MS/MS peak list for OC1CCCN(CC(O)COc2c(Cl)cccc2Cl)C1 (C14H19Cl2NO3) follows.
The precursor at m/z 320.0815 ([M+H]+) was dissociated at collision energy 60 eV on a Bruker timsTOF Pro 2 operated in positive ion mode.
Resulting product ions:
{"msms": [[80.0495,0.121,"C5H6N+"],[82.0654,0.324,"C5H8N+"],[84.0810,0.439,"C5H10N+"],[86.0606,0.080,"C4H8NO+"],[94.0658,0.150,"C6H8N+"],[96.0815,1.000,"C6H10N+"],[97.0887,0.505,"C6H11N+"],[100.0759,0.295,"C5H10NO+"],[108.0811,0.167,"C7H10N+"],[111.0005,0.149,"C6H4Cl+"],[112.0760,0.116,"C6H10NO+"],[114.0918,0.986,"C6H12NO+"],[122.0970,0.277,"C8H12N+"],[124.1127,0.640,"C8H14N+"],[126.0917,0.279,"C7H12NO+"],[128.0025,0.065],[132.9608,0.081,"C5H3Cl2+"],[140.1081,0.375,"C8H14NO+"],[142.1236,0.171,"C8H16NO+"],[144.9621,0.068,"C6H3Cl2+"]]}
